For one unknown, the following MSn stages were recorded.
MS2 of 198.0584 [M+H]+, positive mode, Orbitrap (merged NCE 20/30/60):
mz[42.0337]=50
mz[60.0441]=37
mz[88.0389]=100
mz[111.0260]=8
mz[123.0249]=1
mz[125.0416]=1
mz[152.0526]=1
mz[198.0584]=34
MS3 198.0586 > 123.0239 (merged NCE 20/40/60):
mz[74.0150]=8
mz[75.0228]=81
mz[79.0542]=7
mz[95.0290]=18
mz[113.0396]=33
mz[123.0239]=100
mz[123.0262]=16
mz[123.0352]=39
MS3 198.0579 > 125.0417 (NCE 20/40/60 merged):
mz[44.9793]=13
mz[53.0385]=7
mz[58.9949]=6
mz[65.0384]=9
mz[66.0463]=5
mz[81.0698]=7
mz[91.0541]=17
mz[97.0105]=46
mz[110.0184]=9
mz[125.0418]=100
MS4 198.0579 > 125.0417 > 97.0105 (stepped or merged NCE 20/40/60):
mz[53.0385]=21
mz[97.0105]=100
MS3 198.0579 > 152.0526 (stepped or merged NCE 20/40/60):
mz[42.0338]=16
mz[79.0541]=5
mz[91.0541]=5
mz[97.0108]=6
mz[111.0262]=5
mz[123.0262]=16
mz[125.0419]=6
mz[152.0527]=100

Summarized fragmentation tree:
C9H12NO2S+ -(C2H3NO2)-> C7H9S+ -(C2H4)-> C5H5S+
C9H12NO2S+ -(CH2O2)-> C8H10NS+
formula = C9H11NO2S
smiles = C1c2ccsc2CCN1CC(=O)O
